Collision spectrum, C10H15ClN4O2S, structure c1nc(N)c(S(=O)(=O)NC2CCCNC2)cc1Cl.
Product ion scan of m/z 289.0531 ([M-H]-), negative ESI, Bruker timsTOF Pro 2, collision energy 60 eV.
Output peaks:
mass, norm. int. %, annotation
63.962, 9, O2S-
64.969, 12, HO2S-
77.966, 3, NO2S-
89.015, 19, C5HN2-
89.018, 5, C2H5N2S-
91.031, 7, C5H3N2-
124.991, 100, C5H2ClN2-
127.007, 39, C5H4ClN2-
141.993, 15, 
CCS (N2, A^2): 161.4
